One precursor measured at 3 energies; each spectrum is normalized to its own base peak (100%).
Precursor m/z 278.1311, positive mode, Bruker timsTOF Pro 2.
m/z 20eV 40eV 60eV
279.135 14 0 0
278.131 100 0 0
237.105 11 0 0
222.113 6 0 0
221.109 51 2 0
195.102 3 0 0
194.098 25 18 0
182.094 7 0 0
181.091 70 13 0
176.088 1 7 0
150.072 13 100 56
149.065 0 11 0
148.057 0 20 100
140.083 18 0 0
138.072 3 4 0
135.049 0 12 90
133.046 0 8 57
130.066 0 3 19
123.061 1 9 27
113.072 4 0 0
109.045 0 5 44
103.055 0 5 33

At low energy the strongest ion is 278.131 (C14H17FN3O2+), but at high energy 148.057 (C9H7FN+) outgrows it.
adduct: [M+H]+
fragments: 194.098 C11H13FNO+, 181.091 C10H12FNO+, 150.072 C9H9FN+, 149.065 C9H8FN+, 148.057 C9H7FN+, 135.049 C8H6FN+, 133.046 C9H6F+, 123.061 C8H8F+
formula: C14H16FN3O2
smiles: Cc1nonc1CN1CCOC(c2cccc(F)c2)C1
